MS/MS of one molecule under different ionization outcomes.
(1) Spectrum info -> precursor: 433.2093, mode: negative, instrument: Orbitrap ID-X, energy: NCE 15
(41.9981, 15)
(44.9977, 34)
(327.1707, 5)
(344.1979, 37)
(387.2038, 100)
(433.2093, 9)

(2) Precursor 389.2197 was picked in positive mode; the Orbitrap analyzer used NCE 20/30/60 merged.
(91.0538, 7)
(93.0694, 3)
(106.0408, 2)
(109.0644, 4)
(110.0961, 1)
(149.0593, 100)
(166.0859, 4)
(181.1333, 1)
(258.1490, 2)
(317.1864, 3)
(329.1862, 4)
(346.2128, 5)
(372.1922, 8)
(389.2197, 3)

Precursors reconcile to 388.2111 from 433.2093 as [M+HCOO]-; 388.2124 from 389.2197 as [M+H]+.
Q: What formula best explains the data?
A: C20H28N4O4
Q: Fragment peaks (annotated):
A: from the [M+H]+ precursor, 372.1922 C20H26N3O4+, 346.2128 C19H28N3O3+, 166.0859 C9H12NO2+, 149.0593 C9H9O2+, 91.0538 C7H7+
Q: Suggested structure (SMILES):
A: COc1cc(C)ccc1C(=O)N1CCC2(NC(=O)CCNC(N)=O)CCCC12
